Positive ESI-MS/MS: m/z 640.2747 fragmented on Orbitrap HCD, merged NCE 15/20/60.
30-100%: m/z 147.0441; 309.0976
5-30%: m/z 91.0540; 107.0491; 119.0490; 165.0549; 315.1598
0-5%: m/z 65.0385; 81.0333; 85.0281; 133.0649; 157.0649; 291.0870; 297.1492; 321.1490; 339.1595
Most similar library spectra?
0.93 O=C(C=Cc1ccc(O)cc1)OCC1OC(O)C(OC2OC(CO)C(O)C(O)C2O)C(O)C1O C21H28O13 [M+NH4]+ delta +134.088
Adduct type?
[M+NH4]+
Formulas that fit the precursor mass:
C34H38O11 (-0.9 ppm), C20H35F5N10O5S (-3.9 ppm), C43H36ClFO (-4.8 ppm); 390 CHNOPSFCl formulas within 5 ppm
Proposed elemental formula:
C34H38O11
Can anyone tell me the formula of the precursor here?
C34H42NO11+
Main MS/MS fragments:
315.1598 C19H23O4+, 309.0976 C15H17O7+, 297.1492 C19H21O3+, 165.0549 C9H9O3+, 147.0441 C9H7O2+, 119.0490 C8H7O+, 107.0491 C7H7O+, 91.0540 C7H7+
Compound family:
Diarylheptanoids / Linear diarylheptanoids
SMILES:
O=C(CCc1ccc(O)cc1)CC(CCc1ccc(O)cc1)OC1OC(COC(=O)C=Cc2ccc(O)cc2)C(O)C(O)C1O
